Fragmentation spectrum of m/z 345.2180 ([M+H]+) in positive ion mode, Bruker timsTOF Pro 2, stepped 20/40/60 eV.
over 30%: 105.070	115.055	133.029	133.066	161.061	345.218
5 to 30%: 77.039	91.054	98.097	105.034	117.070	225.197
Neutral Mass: 344.2100
Fragments: 161.061 C10H9O2+; 133.066 C9H9O+; 133.029 C8H5O2+; 117.070 C9H9+; 115.055 C9H7+; 105.070 C8H9+; 91.054 C7H7+; 77.039 C6H5+
Formula: C20H28N2O3
Rdbe: 8
Smiles: CC1CN(C2CCN(C(=O)c3ccccc3OC3CC3)CC2)CCO1
